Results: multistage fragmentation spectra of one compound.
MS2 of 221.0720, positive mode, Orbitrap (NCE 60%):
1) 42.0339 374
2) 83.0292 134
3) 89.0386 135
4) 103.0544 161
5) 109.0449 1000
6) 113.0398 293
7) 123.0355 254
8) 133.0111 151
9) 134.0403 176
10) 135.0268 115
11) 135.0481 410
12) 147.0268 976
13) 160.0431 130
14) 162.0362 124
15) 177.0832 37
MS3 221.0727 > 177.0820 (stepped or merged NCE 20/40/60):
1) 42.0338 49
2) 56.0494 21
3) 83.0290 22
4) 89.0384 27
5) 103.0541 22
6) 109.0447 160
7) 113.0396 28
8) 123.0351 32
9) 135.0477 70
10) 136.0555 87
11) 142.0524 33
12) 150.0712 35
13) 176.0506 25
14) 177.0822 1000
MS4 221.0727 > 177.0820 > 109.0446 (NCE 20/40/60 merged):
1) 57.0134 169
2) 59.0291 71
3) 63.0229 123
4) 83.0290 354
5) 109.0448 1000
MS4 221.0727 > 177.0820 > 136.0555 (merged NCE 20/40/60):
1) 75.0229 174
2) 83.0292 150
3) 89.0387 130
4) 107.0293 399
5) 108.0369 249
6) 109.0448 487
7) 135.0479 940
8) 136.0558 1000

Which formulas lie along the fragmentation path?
C11H10FN2O2+ -(CO2)-> C10H10FN2+ -(C2H3N)-> C8H7FN+
adduct	[M+H]+
formula	C11H9FN2O2
smiles	Cc1nn(-c2cccc(F)c2)cc1C(=O)O
